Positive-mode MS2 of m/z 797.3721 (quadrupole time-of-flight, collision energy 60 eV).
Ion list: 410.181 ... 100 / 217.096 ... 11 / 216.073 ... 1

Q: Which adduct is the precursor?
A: [2M+Na]+
Q: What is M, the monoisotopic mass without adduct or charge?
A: 387.1907
Q: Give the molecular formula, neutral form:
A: C19H25N5O4
Q: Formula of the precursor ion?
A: C38H50N10NaO8+
Q: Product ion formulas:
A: 217.096 C10H14N2NaO2+
Q: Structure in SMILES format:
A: COc1cccc(C(=O)NCCNC(=O)Nc2cnn(CC3CCCO3)c2)c1
